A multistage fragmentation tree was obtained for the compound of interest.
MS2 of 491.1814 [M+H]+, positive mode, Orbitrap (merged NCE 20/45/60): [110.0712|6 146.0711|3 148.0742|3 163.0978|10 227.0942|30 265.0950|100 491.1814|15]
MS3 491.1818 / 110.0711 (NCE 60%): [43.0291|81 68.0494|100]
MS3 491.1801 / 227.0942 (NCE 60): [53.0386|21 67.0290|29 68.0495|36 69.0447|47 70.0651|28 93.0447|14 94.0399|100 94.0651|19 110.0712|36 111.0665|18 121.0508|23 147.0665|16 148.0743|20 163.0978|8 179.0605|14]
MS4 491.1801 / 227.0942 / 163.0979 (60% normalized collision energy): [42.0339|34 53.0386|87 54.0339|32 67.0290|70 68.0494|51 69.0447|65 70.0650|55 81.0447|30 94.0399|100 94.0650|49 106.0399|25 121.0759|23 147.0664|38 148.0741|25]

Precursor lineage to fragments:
C23H23F4N6O2+, minus C14H11F3N2 gives C9H12FN4O2+, minus CHFO2 gives C8H11N4+
Formula	C23H22F4N6O2
Class	Organoheterocyclic compounds > Pyridines and derivatives > Bipyridines and oligopyridines
Smiles	Cc1cc(C(C)Nc2nccc(N3C(=O)OCC3C(C)F)n2)ncc1-c1ccnc(C(F)(F)F)c1
